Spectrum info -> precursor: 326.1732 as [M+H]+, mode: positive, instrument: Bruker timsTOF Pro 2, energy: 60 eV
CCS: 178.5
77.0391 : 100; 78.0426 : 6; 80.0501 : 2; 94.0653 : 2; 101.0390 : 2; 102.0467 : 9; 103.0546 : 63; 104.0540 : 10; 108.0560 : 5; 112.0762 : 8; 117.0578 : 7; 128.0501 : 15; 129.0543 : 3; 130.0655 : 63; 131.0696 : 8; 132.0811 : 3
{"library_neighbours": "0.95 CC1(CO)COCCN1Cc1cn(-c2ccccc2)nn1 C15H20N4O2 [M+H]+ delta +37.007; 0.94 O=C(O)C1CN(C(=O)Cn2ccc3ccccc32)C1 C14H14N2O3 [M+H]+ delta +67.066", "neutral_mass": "325.1651", "formula": "C16H19N7O", "fragments": "112.0762 C6H10NO+; 108.0560 C5H6N3+; 77.0391 C6H5+", "diagnostic_ions": "77.0391 = phenyl", "smiles": "O1CCN(Cc2cn(-c3ccccc3)nn2)CC1Cn1cncn1"}
